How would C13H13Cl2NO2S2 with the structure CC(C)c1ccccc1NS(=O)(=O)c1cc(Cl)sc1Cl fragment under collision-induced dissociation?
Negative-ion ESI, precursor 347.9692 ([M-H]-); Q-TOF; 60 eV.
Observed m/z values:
196.0221 [14]; 128.9449 [11]; 114.9422 [100] (C4ClS-); 93.9751 [6]; 79.9720 [3] (C4S-)
Ion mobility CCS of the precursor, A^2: 170.0
